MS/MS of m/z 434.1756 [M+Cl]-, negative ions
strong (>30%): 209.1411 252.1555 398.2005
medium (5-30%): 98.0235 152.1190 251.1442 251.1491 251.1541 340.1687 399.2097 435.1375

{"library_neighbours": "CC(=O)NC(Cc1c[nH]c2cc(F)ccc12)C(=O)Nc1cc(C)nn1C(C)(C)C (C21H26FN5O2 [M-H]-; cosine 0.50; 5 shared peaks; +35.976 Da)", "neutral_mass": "399.2071", "formula": "C21H26FN5O2", "neutral_losses": "ClH (hydrogen chloride) to 398.2005", "smiles": "CC(=O)NC(Cc1c[nH]c2cc(F)ccc12)C(=O)Nc1cc(CC(C)(C)C)[nH]n1", "instrument": "Bruker timsTOF Pro 2", "collision_energy": "stepped 20/40/60 eV", "ccs": "210.3"}
